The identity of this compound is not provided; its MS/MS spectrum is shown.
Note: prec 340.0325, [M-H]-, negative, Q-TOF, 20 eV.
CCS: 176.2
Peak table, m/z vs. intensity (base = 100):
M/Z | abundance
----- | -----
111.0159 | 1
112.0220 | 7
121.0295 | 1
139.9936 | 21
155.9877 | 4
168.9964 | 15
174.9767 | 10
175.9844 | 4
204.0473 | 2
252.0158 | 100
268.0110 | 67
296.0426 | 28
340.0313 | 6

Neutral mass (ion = [M-H]-): 340.0325 + 1.0073 = 341.0398 Da.
Neutral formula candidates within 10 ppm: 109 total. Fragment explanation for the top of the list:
C12H9F2N5O3S +1.1 ppm, 100%
C14H15NO5S2 +1.8 ppm, 100%
C11H11ClF3N3O4 +2.2 ppm, 100%
C16H12N3O2PS +2.9 ppm, 100%
Parsimony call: C14H15NO5S2 (+1.8 ppm, RDBE 8) beats C12H9F2N5O3S, which covers the fragments equally but needs more heteroatom kinds.
Top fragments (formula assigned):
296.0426 C13H14NO3S2-, loss of carbon dioxide (CO2)
268.0110 C11H10NO3S2-, loss of C3H4O2
252.0158 C11H10NO2S2-, loss of C3H4O3
175.9844 C5H6NO2S2-, loss of C9H8O3
174.9767 C5H5NO2S2-, loss of C9H9O3
168.9964 C7H5O3S-, loss of C7H9NO2S
155.9877 C6H4O3S-, loss of C8H10NO2S
139.9936 C6H4O2S-, loss of C8H10NO3S
112.0220 C5H6NS-, loss of C9H8O5S
Annotated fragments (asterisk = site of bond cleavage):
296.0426 *c1cc(S(=O)(=O)Nc2cscc2C)ccc1OCC
268.0110 *Oc1ccc(S(=O)(=O)Nc2cscc2C)cc1*
252.0158 *c1ccc(S(=O)(=O)Nc2cscc2C)cc1*
175.9844 *S(=O)(=O)Nc1cscc1C
Record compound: 2-ethoxy-5-[(4-methylthiophen-3-yl)sulfamoyl]benzoic acid [C14H15NO5S2] c1cc(S(=O)(=O)Nc2cscc2C)cc(C(=O)O)c1OCC
